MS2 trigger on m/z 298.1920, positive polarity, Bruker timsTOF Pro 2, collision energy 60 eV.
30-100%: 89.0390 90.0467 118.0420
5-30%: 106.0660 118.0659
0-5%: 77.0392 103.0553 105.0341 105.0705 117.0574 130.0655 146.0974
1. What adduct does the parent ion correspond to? [M+H]+
2. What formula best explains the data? C18H23N3O
3. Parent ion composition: C18H24N3O+
4. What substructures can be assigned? amide, benzene ring, imidazole
5. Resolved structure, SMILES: CC1(C)CN(C(=O)c2ccc(Cn3ccnc3)cc2)C1(C)C
